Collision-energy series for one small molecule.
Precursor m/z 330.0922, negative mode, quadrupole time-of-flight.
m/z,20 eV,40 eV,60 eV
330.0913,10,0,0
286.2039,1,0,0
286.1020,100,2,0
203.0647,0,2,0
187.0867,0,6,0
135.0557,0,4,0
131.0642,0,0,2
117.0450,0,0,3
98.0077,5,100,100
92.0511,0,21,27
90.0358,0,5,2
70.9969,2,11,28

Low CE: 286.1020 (C15H16N3OS-) most intense. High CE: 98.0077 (C4H4NS-) most intense.
{"adduct": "[M-H]-", "formula": "C16H17N3O3S", "name": "6-{[cyclopropyl(4-methyl-1,3-thiazol-2-yl)methyl]carbamoyl}-2-methylpyridine-3-carboxylic acid", "smiles": "Cc1csc(C(NC(=O)c2ccc(C(=O)O)c(C)n2)C2CC2)n1"}
